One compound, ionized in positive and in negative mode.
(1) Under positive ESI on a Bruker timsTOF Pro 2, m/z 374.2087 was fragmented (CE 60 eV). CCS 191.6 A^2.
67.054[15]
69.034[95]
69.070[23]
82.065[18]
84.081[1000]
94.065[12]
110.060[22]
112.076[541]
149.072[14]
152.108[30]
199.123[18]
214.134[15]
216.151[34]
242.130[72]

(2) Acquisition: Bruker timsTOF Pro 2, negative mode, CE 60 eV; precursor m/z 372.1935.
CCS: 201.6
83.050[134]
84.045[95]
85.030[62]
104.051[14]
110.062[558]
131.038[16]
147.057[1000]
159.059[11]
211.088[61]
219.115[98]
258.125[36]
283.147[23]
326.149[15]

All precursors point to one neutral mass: 373.2014 from 374.2087 as [M+H]+, 373.2008 from 372.1935 as [M-H]-.
formula	C20H27N3O4
fragments	from the [M-H]- precursor, 219.115 C12H15N2O2-; 147.057 C8H7N2O-; 110.062 C6H8NO-; 84.045 C4H6NO-; 83.050 C5H7O-
smiles	CCOC(=O)Nc1cccc(NC(=O)C2CCCN(C(=O)C3CC3)C2)c1C
